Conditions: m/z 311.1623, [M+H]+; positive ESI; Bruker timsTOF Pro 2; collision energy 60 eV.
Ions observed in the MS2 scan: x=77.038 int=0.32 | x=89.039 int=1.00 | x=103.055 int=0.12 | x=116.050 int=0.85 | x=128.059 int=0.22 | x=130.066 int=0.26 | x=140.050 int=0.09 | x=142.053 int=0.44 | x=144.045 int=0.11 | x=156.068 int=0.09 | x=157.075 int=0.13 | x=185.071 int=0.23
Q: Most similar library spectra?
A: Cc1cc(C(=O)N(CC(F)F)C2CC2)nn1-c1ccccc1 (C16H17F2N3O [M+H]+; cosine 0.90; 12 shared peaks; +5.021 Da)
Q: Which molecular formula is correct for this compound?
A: C16H18N6O
Q: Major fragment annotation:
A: 185.071 C11H9N2O+, 157.075 C10H9N2+, 156.068 C10H8N2+, 142.053 C9H6N2+, 140.050 C10H6N+, 77.038 C6H5+
Q: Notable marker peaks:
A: 77.038 = phenyl
Q: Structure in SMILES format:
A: Cc1cc(C(=O)N(C)Cc2ncnn2C)nn1-c1ccccc1
